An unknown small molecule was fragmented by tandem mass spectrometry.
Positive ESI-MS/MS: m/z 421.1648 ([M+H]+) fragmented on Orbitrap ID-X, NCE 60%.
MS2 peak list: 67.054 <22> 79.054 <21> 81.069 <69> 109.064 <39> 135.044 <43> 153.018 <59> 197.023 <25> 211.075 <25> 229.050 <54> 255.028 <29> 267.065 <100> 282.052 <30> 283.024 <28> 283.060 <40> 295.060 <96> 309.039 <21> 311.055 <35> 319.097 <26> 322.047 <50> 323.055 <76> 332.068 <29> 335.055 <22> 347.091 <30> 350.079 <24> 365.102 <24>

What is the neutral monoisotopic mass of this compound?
420.1573
Characteristic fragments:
153.018 = flavonoid A-ring RDA ion (1,3A+)
Predicted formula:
C25H24O6
IHD?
14
NPClassifier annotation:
Shikimates and Phenylpropanoids / Flavonoids
Predicted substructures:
phenol, benzene ring, prenyl
Deduced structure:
c1(O)cc(O)c2c(=O)c(CC=C(C)C)c(-c3ccc(O)c4c3OC(C)(C)C=C4)oc2c1
What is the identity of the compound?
Kuwanon A
What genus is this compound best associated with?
Morus
